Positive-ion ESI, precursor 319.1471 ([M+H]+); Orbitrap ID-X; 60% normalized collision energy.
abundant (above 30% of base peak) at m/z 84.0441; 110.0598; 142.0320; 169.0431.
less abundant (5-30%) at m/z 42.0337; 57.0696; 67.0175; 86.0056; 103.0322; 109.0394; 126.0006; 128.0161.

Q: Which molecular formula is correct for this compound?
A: C17H22N2O2S
Q: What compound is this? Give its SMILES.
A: Cc1cc(=O)nc(SCCOc2ccc(C(C)(C)C)cc2)[nH]1
